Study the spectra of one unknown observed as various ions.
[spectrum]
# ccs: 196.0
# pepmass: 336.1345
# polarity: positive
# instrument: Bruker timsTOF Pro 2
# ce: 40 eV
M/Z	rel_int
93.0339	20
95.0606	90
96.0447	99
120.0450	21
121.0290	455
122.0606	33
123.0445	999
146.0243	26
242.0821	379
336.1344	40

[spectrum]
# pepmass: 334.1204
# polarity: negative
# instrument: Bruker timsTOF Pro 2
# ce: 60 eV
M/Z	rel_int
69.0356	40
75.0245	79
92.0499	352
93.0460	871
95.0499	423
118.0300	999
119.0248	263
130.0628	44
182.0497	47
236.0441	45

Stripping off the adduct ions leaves 335.1272 from 336.1345 as [M+H]+, 335.1277 from 334.1204 as [M-H]-.
Molecular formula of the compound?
C19H17N3O3
Peak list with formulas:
from the [M-H]- precursor, 119.0248 C6H3N2O-; 118.0300 C7H4NO-; 95.0499 C6H7O-; 93.0460 C5H5N2-; 92.0499 C6H6N-
Proposed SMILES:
CCc1ccc(C(=O)Nc2ccc(C(=O)Nc3cccnc3)cc2)o1
